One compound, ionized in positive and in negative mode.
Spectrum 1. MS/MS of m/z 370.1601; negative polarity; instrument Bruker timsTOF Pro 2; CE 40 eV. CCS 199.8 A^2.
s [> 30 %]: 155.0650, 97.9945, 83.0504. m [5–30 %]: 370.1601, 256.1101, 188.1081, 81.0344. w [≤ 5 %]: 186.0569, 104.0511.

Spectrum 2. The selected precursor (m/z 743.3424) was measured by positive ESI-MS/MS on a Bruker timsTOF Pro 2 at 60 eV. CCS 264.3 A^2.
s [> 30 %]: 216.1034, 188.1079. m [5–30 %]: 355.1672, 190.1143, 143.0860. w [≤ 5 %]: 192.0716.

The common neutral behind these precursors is 371.1674 from 370.1601 as [M-H]-; 371.1676 from 743.3424 as [2M+H]+.
Q: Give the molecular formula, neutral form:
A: C20H25N3O2S
Q: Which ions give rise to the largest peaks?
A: from the [M-H]- precursor, 188.1081 C12H14NO-, 155.0650 C7H11N2S-, 97.9945 C3H2N2S-, 83.0504 C5H7O-, 81.0344 C5H5O-
Q: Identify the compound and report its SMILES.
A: c1ccccc1C(C(=O)Nc1ncc(C(C)(C)C)s1)N1CCCCC1=O
